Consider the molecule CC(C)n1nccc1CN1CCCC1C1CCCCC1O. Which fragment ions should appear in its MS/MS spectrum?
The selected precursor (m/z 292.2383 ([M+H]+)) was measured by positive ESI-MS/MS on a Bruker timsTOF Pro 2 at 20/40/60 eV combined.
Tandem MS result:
{"Mz": [292.2389,81.0452,123.0921,168.1388,150.1282], "abundance": [100,96,54,8,4], "ion": ["C17H30N3O+","C4H5N2+","C7H11N2+","C10H18NO+","C10H16N+"]}
